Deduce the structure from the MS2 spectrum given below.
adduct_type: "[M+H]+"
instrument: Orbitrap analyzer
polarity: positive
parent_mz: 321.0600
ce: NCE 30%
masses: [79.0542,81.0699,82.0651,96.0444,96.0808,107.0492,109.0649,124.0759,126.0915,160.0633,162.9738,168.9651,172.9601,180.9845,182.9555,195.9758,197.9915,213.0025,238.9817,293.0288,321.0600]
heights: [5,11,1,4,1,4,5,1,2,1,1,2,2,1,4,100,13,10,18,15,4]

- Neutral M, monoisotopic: 320.0524
- Which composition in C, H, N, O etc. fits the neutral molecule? C15H17BrN2O
- How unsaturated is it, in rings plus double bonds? 8
- Does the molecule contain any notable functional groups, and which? amide, benzene ring, aryl bromide
- Structure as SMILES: CC(=NNC(=O)C1CC12CCC2)c1ccc(Br)cc1
